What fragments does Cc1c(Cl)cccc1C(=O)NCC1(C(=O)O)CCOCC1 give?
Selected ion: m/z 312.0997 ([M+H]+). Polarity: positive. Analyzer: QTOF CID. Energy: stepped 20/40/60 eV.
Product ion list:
MZ | RelativeIntensity
:-: | :-:
89.040 | 0.10
97.066 | 0.04
99.000 | 0.05
125.016 | 0.60
153.011 | 1.00
236.084 | 0.04
266.095 | 0.21
294.090 | 0.21
Ion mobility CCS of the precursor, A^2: 171.0
